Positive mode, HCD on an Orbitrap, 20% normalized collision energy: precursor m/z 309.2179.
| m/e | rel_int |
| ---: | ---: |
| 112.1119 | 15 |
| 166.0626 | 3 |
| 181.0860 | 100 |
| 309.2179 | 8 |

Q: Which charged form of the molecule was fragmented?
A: [M+H]+
Q: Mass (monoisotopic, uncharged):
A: 308.2100
Q: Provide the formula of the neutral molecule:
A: C17H28N2O3
Q: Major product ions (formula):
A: 181.0860 C10H13O3+, 166.0626 C9H10O3+, 112.1119 C7H14N+
Q: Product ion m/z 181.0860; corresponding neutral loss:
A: C7H16N2
Q: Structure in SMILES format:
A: CCN1CCCC1CNCc1ccc(OC)c(OC)c1OC
